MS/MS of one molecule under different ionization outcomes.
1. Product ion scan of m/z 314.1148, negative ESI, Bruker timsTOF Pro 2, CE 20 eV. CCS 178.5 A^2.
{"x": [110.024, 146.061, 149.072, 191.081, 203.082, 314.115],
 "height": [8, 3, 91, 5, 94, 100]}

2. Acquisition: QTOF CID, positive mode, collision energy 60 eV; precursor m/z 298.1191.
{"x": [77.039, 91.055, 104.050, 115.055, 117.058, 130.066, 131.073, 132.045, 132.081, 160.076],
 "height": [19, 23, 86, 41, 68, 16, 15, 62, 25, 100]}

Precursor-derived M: 315.1221 from 314.1148 as [M-H]-, 315.1224 from 298.1191 as [M+H-H2O]+.
Candidate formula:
C16H17N3O4
Annotate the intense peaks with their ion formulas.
from the [M+H-H2O]+ precursor, 160.076 C10H10NO+, 132.081 C9H10N+, 132.045 C8H6NO+, 117.058 C8H7N+, 104.050 C7H6N+
Compound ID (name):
3-{3-[(furan-2-yl)formamido]propanamido}-N-methylbenzamide
Structure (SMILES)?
CNC(=O)c1cccc(NC(=O)CCNC(=O)c2ccco2)c1
